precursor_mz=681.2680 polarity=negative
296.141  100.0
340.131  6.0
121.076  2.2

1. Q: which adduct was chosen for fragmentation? [2M-H]-
2. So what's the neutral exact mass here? 341.1376
3. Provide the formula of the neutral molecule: C18H19N3O4
4. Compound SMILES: O=C(NC(C(=O)O)c1ccc2c(c1)CCO2)c1n[nH]c2c1CCCC2
5. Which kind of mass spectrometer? Bruker timsTOF Pro 2
6. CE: 40 eV
7. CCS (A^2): 261.1
